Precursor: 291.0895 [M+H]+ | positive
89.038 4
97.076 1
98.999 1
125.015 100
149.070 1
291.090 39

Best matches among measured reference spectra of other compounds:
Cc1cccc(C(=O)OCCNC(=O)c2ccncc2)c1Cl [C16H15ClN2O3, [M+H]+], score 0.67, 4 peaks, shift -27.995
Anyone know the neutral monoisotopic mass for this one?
290.0822
Formula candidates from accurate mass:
C15H15ClN2O2 (+0.1 ppm), C10H20F2O3S2 (+0.1 ppm), C7H17Cl2FN6O (-0.9 ppm), C12H19Cl2F3 (+2.2 ppm); 22 CHNOPSFCl formulas within 5 ppm
Which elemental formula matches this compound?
C15H15ClN2O2
Which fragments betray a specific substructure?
125.015 = chlorobenzyl
Best-matching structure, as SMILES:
Cc1nn(Cc2ccccc2Cl)c(C)c1C=CC(=O)O
Which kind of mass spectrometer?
Orbitrap ID-X
Which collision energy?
stepped or merged NCE 20/30/60
